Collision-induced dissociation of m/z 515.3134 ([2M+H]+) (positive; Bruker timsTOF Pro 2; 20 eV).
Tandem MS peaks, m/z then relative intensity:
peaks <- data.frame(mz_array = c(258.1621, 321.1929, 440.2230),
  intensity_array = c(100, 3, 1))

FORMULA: C12H20FN3O2
